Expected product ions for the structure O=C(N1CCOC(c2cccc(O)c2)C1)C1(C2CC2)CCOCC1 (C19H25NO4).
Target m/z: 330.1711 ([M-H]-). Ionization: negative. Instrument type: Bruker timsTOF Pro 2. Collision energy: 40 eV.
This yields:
INTENSE (over 30%): m/z 121.030 / 135.045 / 330.172
MODERATE (5 to 30%): m/z 106.044 / 107.050
FAINT (up to 5%): m/z 93.036 / 132.044 / 169.087
Collision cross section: 186.7
